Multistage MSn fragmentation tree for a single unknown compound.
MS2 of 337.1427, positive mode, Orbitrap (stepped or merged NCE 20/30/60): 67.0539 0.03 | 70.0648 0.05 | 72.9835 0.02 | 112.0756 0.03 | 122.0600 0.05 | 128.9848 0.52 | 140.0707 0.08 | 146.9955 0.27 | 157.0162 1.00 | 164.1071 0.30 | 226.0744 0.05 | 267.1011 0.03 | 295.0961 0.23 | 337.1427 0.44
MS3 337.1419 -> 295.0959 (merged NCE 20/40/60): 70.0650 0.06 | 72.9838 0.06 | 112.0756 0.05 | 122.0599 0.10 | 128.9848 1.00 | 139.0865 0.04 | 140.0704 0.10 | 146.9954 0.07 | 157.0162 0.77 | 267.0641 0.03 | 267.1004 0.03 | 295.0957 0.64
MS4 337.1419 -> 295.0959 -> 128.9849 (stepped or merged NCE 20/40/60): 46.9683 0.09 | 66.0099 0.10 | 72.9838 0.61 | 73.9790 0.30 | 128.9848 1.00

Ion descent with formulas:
C16H22ClN4O2+ -(C3H6)-> C13H16ClN4O2+ -(C9H14N2O)-> C4H2ClN2O+
Precursor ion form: [M+H]+. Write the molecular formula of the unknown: C16H21ClN4O2. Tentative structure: CCn1ncc(Cl)c1C(=O)N1CCCC1c1cc(C(C)C)no1. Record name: 5-[1-(4-CHLORO-1-ETHYL-1H-PYRAZOLE-5-CARBONYL)PYRROLIDIN-2-YL]-3-(PROPAN-2-YL)-1,2-OXAZOLE.
